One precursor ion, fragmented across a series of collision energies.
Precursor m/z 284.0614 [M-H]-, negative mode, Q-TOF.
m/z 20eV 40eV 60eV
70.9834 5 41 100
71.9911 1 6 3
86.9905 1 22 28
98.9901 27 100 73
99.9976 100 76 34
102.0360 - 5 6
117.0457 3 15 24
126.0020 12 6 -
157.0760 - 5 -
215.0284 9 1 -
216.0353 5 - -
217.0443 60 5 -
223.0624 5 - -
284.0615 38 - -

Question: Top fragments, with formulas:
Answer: 217.0443 C11H9N2OS-; 117.0457 C7H5N2-; 99.9976 C2H2N3S-; 98.9901 C4H3OS-; 86.9905 C3H3OS-
Question: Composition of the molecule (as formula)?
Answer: C13H11N5OS
Question: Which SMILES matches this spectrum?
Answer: N#Cc1ccc(N2CCC(Sc3cnn[nH]3)C2=O)cc1
